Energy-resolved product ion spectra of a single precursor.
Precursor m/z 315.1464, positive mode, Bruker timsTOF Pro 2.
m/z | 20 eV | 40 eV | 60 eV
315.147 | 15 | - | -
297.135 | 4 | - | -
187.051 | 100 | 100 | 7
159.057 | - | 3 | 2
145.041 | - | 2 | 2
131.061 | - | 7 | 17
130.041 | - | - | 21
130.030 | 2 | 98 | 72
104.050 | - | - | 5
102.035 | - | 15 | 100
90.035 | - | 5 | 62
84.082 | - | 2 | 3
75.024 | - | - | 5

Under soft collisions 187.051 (C10H7N2O2+) leads; under hard collisions 102.035 (C7H4N+) leads.
- Which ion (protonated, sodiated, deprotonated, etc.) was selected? [M+H]+
- Fragment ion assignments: 187.051 C10H7N2O2+, 131.061 C8H7N2+, 130.030 C8H4NO+, 102.035 C7H4N+, 90.035 C6H4N+
- Neutral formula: C16H18N4O3
- Structure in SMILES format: Cc1noc(-c2ccccc2C(=O)NC2CCCCNC2=O)n1
